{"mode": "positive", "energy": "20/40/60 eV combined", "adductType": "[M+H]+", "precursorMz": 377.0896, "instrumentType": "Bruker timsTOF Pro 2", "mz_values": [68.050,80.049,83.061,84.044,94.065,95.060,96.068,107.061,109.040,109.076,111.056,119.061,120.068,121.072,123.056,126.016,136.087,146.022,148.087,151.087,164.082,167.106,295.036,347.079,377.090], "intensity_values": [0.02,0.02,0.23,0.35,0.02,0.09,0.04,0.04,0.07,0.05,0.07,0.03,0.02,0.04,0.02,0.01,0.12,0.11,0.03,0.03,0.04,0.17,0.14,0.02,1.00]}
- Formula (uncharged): C14H15F3N4O3S
- Identify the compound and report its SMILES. Cn1cc(C2OCCC2NS(=O)(=O)c2ccc(C(F)(F)F)nc2)cn1
